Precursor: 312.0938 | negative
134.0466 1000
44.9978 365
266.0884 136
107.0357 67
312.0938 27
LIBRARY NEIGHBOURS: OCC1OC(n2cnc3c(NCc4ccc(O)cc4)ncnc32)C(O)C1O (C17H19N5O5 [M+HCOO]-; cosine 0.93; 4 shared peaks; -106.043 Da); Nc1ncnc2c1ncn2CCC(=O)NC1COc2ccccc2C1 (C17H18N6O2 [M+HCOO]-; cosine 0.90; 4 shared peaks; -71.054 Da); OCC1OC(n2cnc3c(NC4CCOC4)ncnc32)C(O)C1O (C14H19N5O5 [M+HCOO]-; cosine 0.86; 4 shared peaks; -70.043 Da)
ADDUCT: [M+HCOO]-
NEUTRAL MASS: 267.0968
CANDIDATE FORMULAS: C5H13F4N5O3 (+0.5 ppm), C11H14FN5S (+0.8 ppm), C9H16F2N3O2P (+2.9 ppm), C10H13N5O4 (-4.3 ppm); 10 CHNOPSFCl formulas within 5 ppm
FORMULA: C10H13N5O4
FRAGMENTS: 266.0884 C10H12N5O4-; 134.0466 C5H4N5-
NEUTRAL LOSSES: CH2O2 (formic acid from the adduct) to 266.0884
CLASS: Nucleosides, nucleotides, and analogues > Purine nucleosides
NP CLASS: Carbohydrates; Nucleosides; Purine nucleos(t)ides
GROUPS: alcohol; imidazole; pyrimidine
SMILES: C1(CO)OC(n2cnc3c(N)ncnc32)C(O)C1O
REPORTED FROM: Crocus sativus, Ophiocordyceps sinensis, Panax ginseng and 57 more
INSTRUMENT: Orbitrap ID-X
COLLISION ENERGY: merged NCE 15/20/60
